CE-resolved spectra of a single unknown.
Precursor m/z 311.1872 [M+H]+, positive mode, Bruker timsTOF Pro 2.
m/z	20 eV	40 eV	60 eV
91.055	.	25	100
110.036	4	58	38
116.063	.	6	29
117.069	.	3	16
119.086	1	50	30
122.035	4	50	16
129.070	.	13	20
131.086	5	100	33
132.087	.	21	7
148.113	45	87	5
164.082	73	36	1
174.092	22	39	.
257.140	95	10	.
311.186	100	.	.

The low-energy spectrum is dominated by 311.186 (C18H23N4O+), the high-energy spectrum by 91.055 (C7H7+).
formula: C18H22N4O
name: N-[1-(cyclopropylmethyl)-1H-pyrazol-4-yl]-2,3,4,5-tetrahydro-1H-3-benzazepine-3-carboxamide
smiles: O=C(Nc1cnn(CC2CC2)c1)N1CCc2ccccc2CC1
